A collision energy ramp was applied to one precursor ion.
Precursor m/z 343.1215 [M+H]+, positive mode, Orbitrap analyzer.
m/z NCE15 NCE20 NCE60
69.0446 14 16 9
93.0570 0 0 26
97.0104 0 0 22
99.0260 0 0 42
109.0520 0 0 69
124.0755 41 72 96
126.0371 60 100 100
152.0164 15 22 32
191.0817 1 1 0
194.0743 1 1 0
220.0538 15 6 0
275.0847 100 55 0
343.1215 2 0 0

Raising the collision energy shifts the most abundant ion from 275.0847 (C14H15N2O2S+) to 126.0371 (C6H8NS+).
1. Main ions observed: 275.0847 C14H15N2O2S+; 220.0538 C10H10N3OS+; 152.0164 C7H6NOS+; 126.0371 C6H8NS+; 124.0755 C7H10NO+; 109.0520 C6H7NO+; 99.0260 C5H7S+; 97.0104 C5H5S+
2. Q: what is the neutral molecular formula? C17H18N4O2S
3. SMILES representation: COc1ccccc1NC(=O)NCC(c1cccs1)n1cccn1
